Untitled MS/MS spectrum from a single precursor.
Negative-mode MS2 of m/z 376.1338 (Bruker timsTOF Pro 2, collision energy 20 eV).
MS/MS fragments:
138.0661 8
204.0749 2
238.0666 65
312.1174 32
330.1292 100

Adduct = [M+HCOO]-
Formula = C17H21N3O2S
Name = N-(2-hydroxy-3-phenylpropyl)-1-(1,3-thiazol-2-yl)pyrrolidine-2-carboxamide
Smiles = O=C(NCC(O)Cc1ccccc1)C1CCCN1c1nccs1
